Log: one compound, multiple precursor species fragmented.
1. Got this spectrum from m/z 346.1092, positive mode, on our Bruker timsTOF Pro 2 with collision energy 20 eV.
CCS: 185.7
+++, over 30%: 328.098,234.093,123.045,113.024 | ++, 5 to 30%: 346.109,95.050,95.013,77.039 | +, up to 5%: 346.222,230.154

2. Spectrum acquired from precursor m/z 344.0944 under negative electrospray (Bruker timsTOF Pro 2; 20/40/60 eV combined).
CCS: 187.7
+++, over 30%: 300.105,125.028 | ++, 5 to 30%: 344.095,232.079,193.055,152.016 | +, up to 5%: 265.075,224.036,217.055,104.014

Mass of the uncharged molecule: 345.1019 from 346.1092 as [M+H]+; 345.1017 from 344.0944 as [M-H]-.
{"formula": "C18H16FNO5", "fragments": "from the [M-H]- precursor, 300.105 C17H15FNO3-, 232.079 C13H11FNO2-, 193.055 C10H8FNO2-, 152.016 C7H3FNO2-, 125.028 C6H4FNO-", "smiles": "COc1ccccc1Oc1ccc(NC(=O)C2(C(=O)O)CC2)cc1F"}
